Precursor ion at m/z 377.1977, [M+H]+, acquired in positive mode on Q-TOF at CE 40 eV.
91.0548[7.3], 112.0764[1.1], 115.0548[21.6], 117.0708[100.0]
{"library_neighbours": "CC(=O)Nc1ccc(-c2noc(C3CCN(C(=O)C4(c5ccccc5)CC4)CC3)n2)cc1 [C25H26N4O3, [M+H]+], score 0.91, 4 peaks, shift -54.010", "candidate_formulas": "C22H24N4O2 (+1.3 ppm), C12H30F2N6OS2 (+3.6 ppm), C19H30F2O3S (+5.5 ppm), C13H27F3N4O5 (-7.8 ppm), C12H28N10S2 (-9.5 ppm); 71 CHNOPSFCl formulas within 10 ppm", "formula": "C22H24N4O2", "fragments": "117.0708 C9H9+; 115.0548 C9H7+; 91.0548 C7H7+", "diagnostic_ions": "91.0548 = benzyl/tropylium", "groups": "methoxy, tertiary amine, benzene ring, pyridine, piperidine", "smiles": "c1(C2(OC)CCN(CC=Cc3ccccc3)CC2)nc(-c2ccccn2)no1"}
